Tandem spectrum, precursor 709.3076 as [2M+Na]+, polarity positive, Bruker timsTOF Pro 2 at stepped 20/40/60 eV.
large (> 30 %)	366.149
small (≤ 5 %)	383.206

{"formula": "C20H22FNO3", "precursor_ion": "C40H44F2N2NaO6+"}
